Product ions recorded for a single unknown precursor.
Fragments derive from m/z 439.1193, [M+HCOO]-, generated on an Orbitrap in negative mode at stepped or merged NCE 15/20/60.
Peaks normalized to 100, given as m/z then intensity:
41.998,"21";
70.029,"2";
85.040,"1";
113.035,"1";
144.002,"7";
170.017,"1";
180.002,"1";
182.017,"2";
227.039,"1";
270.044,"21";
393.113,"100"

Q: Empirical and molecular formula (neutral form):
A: C18H20ClFN4O3
Q: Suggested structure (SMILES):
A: O=C(NC1CC(=O)N(C2CC2)C1)NC1CCN(c2ccc(F)c(Cl)c2)C1=O
